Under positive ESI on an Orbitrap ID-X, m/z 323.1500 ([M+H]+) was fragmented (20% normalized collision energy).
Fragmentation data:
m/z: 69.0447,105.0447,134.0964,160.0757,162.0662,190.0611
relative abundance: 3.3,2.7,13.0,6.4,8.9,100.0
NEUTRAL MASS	322.1430
PRECURSOR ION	C18H19N4O2+
FRAGMENTS	190.0611 C9H8N3O2+, 162.0662 C8H8N3O+, 160.0757 C10H10NO+, 134.0964 C9H12N+, 69.0447 C3H5N2+
FORMULA	C18H18N4O2
RDBE	12
GROUPS	amide, benzene ring
NAME	2-METHYL-1-{1-[(5-METHYL-1,2,4-OXADIAZOL-3-YL)METHYL]-1H-PYRROLE-2-CARBONYL}-2,3-DIHYDRO-1H-INDOLE
SMILES	Cc1nc(Cn2cccc2C(=O)N2c3ccccc3CC2C)no1
